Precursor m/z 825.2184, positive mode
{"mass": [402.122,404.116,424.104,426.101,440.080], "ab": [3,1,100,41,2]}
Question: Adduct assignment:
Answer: [2M+Na]+
Question: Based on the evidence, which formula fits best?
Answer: C20H20ClN3O4
Question: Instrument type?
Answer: Bruker timsTOF Pro 2
Question: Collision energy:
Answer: 20/40/60 eV combined
Question: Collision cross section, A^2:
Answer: 277.1
